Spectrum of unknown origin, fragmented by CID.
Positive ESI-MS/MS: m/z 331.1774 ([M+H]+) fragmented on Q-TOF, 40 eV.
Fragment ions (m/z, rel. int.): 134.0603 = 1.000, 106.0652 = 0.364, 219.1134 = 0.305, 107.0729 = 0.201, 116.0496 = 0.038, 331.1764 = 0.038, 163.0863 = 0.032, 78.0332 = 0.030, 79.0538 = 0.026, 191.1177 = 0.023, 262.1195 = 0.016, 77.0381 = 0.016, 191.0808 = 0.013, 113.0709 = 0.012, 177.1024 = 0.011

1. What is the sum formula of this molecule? C17H22N4O3
2. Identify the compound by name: 4-(3-ethylpyridine-4-carbonyl)-2-[5-(propan-2-yl)-1,3,4-oxadiazol-2-yl]morpholine
3. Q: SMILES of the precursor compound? C(C)(C)c1nnc(C2CN(C(=O)c3ccncc3CC)CCO2)o1
